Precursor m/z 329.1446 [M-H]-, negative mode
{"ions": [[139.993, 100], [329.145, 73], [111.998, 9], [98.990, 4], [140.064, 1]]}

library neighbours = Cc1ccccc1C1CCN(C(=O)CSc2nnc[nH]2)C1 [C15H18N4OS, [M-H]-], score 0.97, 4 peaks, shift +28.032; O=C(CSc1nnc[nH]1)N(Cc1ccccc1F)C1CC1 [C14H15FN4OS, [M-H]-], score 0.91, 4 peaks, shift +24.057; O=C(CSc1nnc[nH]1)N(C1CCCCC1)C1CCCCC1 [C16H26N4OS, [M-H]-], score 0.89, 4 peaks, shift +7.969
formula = C17H22N4OS
fragments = 139.993 C4H2N3OS-, 111.998 C3H2N3S-, 98.990 C4H3OS-
smiles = Cc1ccc(CC2CCCN(C(=O)CSc3nnc[nH]3)C2)cc1
instrument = Bruker timsTOF Pro 2
collision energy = 20 eV
ccs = 180.2
